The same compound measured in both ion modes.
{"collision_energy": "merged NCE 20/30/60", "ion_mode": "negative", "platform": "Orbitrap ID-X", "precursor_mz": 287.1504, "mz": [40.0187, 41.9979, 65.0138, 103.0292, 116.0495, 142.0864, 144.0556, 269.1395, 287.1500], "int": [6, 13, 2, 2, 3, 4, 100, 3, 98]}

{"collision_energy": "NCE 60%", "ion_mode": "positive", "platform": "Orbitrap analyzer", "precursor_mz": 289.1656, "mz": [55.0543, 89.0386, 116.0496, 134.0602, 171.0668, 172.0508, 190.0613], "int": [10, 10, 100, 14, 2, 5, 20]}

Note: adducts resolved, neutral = 288.1577 from 287.1504 as [M-H]-, 288.1583 from 289.1656 as [M+H]+.
Formula: C15H20N4O2
Fragments: from the [M+H]+ precursor, 172.0508 C9H6N3O+; 55.0543 C4H7+
Smiles: c1c(-c2ccccn2)n[nH]c1C(=O)NC(CO)C(C)CC
